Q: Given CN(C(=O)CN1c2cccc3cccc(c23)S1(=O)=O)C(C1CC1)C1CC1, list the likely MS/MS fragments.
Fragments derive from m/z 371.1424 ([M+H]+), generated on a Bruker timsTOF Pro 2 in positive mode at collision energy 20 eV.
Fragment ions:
high, over 30%: m/z 95.087,218.028
mid, 5 to 30%: m/z 67.055,277.065,371.143
low, up to 5%: m/z 93.071,220.025,289.064
CCS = 184.9
